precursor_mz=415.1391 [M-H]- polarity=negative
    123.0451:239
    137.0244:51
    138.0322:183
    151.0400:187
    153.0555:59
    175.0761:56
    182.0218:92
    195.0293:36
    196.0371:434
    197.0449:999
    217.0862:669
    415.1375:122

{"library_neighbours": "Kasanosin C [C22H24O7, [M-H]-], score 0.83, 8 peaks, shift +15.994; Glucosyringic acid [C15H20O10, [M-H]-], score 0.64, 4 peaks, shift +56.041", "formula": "C22H24O8", "precursor_ion": "C22H23O8-", "class": "Organoheterocyclic compounds / Azaphilones", "smiles": "CC=CC1=CC2=C(CO1)C(=O)C(C)(O)C(OC(=O)c1c(O)cc(OC)c(O)c1C)C2", "instrument": "Orbitrap ID-X", "collision_energy": "stepped or merged NCE 15/20/60"}
